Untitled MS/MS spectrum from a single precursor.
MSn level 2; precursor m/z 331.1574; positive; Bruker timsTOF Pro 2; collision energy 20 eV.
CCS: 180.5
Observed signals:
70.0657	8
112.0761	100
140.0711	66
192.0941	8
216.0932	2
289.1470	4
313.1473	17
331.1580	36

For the [M+H]+ case the neutral comes to 331.1574 - 1.0073 = 330.1501 Da.
Formula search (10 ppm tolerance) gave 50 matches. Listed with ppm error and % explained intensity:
C18H23N2O2P +1.2 ppm, 100%
C17H19FN4O2 +2.8 ppm, 100%
C20H18N4O +6.2 ppm, 100%
In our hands C17H19FN4O2 and C20H18N4O covered the product ions equally; we went with C17H19FN4O2 (+2.8 ppm, RDBE 10).
The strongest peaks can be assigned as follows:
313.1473 C17H18FN4O+, loss of water (H2O)
289.1470 C15H18FN4O+, loss of ketene (C2H2O)
192.0941 C10H11FN3+, loss of C7H9NO2
140.0711 C7H10NO2+, loss of C10H10FN3
112.0761 C6H10NO+, loss of C11H10FN3O
70.0657 C4H8N+, loss of C13H12FN3O2; pyrrolinium (proline/pyrrolidine immonium)
Confirmed: CC(=O)N1CCCC1C(=O)Nc1cc(C)n(-c2cccc(F)c2)n1 (C17H19FN4O2).
